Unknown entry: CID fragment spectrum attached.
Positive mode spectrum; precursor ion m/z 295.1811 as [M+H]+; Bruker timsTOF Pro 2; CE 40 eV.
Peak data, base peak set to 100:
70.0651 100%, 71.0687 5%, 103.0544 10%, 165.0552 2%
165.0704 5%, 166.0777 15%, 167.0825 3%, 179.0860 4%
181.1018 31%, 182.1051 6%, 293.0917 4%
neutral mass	294.1732
precursor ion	C19H23N2O+
fragments	181.1018 C14H13+; 179.0860 C14H11+; 166.0777 C13H10+; 165.0704 C13H9+; 103.0544 C8H7+; 70.0651 C4H8N+
diagnostic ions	70.0651 = pyrrolinium (proline/pyrrolidine immonium)
formula	C19H22N2O
rdbe	10
groups	amide, secondary amine, benzene ring, pyrrolidine
smiles	O=C(NCC(c1ccccc1)c1ccccc1)C1CCCN1
name	N-(2,2-diphenylethyl)pyrrolidine-2-carboxamide
